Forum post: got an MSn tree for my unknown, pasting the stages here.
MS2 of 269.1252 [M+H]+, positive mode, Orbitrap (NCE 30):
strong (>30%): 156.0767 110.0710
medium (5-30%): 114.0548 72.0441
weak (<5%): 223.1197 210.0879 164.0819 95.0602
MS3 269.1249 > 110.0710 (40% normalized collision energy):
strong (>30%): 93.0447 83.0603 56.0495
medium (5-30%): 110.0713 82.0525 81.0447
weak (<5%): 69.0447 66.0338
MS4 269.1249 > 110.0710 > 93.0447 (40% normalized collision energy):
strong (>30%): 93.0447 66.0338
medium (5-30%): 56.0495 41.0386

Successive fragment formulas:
C11H17N4O4+ -(C6H9NO4)-> C5H8N3+ -(H3N)-> C5H5N2+
FORMULA: C11H16N4O4
CLASS: Organic acids and derivatives > Peptidomimetics > Hybrid peptides
SMILES: c1ncc(CC(NC(=O)CCNC(C)=O)C(=O)O)[nH]1
NAME: Acetylcarnosine
